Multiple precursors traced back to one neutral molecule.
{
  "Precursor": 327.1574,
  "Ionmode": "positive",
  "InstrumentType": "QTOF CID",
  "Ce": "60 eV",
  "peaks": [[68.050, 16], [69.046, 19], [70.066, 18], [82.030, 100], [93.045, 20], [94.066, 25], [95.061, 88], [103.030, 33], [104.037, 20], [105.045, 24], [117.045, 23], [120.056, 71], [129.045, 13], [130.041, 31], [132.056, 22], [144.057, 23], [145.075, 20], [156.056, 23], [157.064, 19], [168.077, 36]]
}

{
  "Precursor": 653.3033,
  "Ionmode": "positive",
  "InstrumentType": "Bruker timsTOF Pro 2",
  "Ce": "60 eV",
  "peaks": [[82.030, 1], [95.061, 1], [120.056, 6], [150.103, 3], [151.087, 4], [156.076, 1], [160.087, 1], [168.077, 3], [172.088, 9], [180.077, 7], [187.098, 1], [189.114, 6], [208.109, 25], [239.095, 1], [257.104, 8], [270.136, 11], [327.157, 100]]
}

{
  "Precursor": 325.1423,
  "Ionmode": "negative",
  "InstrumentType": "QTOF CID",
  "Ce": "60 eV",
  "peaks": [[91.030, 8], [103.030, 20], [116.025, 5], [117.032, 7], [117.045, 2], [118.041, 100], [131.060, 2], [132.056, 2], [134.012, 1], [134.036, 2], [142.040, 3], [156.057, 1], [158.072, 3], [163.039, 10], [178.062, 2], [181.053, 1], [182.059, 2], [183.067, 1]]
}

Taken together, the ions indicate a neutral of 326.1501 from 327.1574 as [M+H]+; 326.1480 from 653.3033 as [2M+H]+; 326.1496 from 325.1423 as [M-H]-.
formula: C16H18N6O2
fragments: from the [M-H]- precursor, 118.041 C6H4N3-, 116.025 C6H2N3-, 103.030 C6H3N2-, 91.030 C5H3N2-
smiles: Cn1c(=O)cc(N2CCC(Nc3ccnc(C#N)c3)C2)n(C)c1=O
